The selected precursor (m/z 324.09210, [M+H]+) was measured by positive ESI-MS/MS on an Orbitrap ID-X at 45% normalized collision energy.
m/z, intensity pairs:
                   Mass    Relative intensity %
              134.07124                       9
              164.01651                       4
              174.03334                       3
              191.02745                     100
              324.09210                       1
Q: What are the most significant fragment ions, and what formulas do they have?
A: 191.02745 C9H7N2OS+, 134.07124 C7H8N3+
Q: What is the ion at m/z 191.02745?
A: C9H7N2OS+
Q: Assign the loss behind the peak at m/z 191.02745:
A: C7H7N3
Q: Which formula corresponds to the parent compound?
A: C16H13N5OS
Q: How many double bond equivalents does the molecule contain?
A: 13
Q: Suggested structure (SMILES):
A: Cc1cn2nc(C(=O)Nc3nc4c(C)cccc4s3)ccc2n1
